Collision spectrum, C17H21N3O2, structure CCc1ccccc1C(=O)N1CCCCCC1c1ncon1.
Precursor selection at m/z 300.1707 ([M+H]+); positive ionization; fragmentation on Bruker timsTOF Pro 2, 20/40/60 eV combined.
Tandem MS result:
1) pk 300.1715 37 [C17H22N3O2+]
2) pk 133.0655 1000 [C9H9O+]
3) pk 115.0546 58 [C9H7+]
4) pk 105.0703 265 [C8H9+]
5) pk 103.0546 90 [C8H7+]
6) pk 91.0544 41 [C7H7+]
7) pk 79.0544 105 [C6H7+]
8) pk 77.0387 98 [C6H5+]
CCS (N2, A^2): 164.9
